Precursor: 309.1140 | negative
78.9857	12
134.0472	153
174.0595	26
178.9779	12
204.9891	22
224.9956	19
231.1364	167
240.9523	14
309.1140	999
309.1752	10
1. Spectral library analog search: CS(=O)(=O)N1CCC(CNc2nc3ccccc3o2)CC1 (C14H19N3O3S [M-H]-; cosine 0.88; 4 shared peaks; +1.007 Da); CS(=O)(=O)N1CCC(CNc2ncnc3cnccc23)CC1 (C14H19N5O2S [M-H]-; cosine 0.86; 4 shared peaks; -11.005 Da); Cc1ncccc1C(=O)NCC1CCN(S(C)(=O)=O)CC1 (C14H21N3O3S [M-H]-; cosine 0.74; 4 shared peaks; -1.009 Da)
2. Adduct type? [M-H]-
3. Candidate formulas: C12H24ClN2O3P (-0.1 ppm), C12H18N6O2S (+0.3 ppm), C19H18O4 (+2.5 ppm), C17H23FS2 (-4.0 ppm), C11H22N2O6S (+4.6 ppm); 19 CHNOPSFCl formulas within 5 ppm
4. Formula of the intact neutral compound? C12H18N6O2S
5. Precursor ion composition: C12H17N6O2S-
6. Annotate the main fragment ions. 231.1364 C11H15N6-, 134.0472 C5H4N5-
7. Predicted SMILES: CS(=O)(=O)N1CCC(CNc2ncnc3[nH]ncc23)CC1
8. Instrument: Orbitrap ID-X
9. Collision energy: 20% (normalized)
